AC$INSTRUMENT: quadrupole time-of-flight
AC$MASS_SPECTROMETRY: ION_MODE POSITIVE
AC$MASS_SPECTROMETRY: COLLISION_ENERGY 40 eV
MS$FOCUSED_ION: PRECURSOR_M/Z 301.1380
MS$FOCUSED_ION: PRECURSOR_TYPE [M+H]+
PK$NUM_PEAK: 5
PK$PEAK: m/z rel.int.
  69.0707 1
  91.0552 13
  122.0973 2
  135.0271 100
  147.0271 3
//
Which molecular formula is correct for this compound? C17H20N2OS
Compound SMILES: CC(C1CC1)N(CCC#N)C(=O)C1CSc2ccccc21
Library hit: N-(2-cyanoethyl)-N-(1-cyclopropylethyl)-2,3-dihydro-1-benzothiophene-3-carboxamide
